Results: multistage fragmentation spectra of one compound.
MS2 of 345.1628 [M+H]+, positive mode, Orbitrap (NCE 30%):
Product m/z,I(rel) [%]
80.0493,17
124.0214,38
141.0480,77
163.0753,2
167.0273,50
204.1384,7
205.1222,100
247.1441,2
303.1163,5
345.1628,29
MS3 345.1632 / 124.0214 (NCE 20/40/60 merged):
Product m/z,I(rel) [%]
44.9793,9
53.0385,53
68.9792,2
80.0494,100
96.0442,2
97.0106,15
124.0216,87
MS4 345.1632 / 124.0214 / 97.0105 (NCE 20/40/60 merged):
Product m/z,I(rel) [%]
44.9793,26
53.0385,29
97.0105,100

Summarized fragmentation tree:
C19H25N2O2S+, minus C13H19NO2 gives C6H6NS+, minus CHN gives C5H5S+
- Which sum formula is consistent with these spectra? C19H24N2O2S
- Name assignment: 2-hydroxy-3,5-diisopropyl-N'-[(3-methyl-2-thienyl)methylene]benzohydrazide
- Any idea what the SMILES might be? Cc1ccsc1C=NNC(=O)c1cc(C(C)C)cc(C(C)C)c1O
